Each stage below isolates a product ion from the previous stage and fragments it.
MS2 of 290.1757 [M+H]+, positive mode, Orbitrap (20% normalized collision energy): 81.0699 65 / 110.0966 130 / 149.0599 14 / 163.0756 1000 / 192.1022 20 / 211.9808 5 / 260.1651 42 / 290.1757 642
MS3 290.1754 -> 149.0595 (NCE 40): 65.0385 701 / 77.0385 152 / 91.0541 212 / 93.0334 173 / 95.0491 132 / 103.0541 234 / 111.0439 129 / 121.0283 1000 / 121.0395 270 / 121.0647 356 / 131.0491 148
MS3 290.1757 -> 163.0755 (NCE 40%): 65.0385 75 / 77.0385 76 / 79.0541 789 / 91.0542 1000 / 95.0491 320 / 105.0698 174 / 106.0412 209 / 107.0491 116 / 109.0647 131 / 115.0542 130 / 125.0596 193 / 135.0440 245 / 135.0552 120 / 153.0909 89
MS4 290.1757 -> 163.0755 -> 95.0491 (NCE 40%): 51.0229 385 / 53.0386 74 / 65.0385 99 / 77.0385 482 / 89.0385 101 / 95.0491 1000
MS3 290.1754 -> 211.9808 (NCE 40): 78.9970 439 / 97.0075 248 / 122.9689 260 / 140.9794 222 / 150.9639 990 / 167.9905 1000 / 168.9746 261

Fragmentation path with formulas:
C17H24NO3+ -(C8H15NO)-> C9H9O2+
C17H24NO3+ -(C7H13NO)-> C10H11O2+ -(C4H4O)-> C6H7O+
Q: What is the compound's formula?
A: C17H23NO3
Q: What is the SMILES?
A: CCOc1cc(C(=O)N2CCC3(CCO3)CC2)ccc1C
